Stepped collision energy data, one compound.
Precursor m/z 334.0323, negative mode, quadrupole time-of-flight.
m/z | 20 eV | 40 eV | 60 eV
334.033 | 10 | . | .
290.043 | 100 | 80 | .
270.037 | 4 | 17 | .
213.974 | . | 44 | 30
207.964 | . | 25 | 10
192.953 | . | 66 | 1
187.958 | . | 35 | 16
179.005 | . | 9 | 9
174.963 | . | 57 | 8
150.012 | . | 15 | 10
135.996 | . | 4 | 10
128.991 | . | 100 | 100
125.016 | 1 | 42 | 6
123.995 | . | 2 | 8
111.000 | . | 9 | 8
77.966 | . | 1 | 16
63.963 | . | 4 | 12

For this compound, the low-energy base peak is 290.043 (C12H14ClFNO2S-) and the high-energy base peak is 128.991 (C6H3ClF-).
- Which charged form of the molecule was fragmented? [M-H]-
- Which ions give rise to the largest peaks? 290.043 C12H14ClFNO2S-; 270.037 C12H13ClNO2S-; 207.964 C6H4ClFNO2S-; 192.953 C6H3ClFO2S-; 187.958 C6H3ClNO2S-; 128.991 C6H3ClF-; 77.966 NO2S-; 63.963 O2S-
- From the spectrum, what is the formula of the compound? C13H15ClFNO4S
- SMILES: O=S(=O)(c1cccc(Cl)c1F)N1CC(C(=O)O)CCC1C
- Which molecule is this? 1-(3-chloro-2-fluorobenzenesulfonyl)-6-methylpiperidine-3-carboxylic acid
